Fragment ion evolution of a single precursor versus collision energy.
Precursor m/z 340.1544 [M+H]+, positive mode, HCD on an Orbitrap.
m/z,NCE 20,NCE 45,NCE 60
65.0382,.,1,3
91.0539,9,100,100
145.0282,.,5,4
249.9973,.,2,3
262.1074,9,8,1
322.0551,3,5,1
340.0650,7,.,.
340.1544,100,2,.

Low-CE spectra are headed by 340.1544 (C20H22NO4+); high-CE spectra are headed by 91.0539 (C7H7+).
1. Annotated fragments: 91.0539 C7H7+
2. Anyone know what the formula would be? C20H21NO4
3. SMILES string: CCOC(=O)COc1cccc2c1CCN(Cc1ccccc1)C2=O
